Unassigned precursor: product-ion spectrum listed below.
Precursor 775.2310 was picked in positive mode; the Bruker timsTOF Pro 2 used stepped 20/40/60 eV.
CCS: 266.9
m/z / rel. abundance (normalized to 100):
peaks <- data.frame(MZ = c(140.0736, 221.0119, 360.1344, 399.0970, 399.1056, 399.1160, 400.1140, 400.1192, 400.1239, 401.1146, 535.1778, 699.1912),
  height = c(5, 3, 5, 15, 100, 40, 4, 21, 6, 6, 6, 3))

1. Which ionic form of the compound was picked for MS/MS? [2M+Na]+
2. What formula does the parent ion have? C34H40N8NaO8S2+
3. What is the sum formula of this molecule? C17H20N4O4S
4. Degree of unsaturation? 10
5. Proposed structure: C(c1noc2ccccc12)S(=O)(=O)N1CCOC(c2cnn(CC)c2)C1
